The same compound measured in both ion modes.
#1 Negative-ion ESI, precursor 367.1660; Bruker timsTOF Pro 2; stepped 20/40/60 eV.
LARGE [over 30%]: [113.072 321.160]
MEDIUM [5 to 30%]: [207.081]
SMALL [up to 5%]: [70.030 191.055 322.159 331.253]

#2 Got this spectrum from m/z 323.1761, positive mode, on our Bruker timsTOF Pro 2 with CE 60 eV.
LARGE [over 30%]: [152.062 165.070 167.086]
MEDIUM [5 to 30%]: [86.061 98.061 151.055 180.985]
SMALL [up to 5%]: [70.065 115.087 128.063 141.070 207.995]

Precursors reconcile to 322.1678 from 367.1660 as [M+HCOO]-; 322.1688 from 323.1761 as [M+H]+.
1. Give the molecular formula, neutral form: C20H22N2O2
2. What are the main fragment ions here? from the [M+HCOO]- precursor, 321.160 C20H21N2O2-; 207.081 C15H11O-; 113.072 C5H9N2O-; 70.030 C3H4NO-
3. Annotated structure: NC(=O)C1CCN(C(=O)CC(c2ccccc2)c2ccccc2)C1
